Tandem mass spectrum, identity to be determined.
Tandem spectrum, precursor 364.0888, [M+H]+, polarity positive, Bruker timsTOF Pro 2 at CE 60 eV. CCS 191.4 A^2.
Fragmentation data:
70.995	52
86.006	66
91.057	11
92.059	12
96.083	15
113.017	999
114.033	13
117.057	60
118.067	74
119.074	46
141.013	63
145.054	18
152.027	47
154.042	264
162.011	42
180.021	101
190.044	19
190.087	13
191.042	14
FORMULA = C17H18ClN3O2S
SMILES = CC(C)C(=O)Nc1nc(CC(=O)N2CCc3c(Cl)cccc32)cs1
